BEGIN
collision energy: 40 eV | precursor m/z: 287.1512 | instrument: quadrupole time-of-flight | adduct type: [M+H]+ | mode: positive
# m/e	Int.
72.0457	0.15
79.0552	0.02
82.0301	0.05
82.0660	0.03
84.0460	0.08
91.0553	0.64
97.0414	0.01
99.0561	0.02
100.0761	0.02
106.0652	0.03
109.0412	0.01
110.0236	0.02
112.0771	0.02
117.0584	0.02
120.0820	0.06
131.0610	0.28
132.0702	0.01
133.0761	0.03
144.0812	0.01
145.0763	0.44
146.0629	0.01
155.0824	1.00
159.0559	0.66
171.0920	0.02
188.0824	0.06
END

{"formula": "C15H18N4O2", "smiles": "CCNC(=O)C1CN(c2nc(-c3ccc(C)cc3)no2)C1"}
